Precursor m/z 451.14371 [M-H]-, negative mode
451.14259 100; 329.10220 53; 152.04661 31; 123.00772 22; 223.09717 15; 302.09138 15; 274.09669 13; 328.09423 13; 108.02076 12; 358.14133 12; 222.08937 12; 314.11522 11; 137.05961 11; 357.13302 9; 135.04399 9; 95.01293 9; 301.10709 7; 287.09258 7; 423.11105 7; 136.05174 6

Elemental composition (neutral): C23H24N4O4S. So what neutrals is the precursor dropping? C2H4 (ethylene) to 423.11105. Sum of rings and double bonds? 14. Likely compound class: Imidazoles. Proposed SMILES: CCOc1ccc(S(=O)(=O)Nc2ccc(-c3cn4ccc(C)nc4n3)cc2)c(OCC)c1. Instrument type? Orbitrap ID-X. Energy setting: merged NCE 20/45/60.
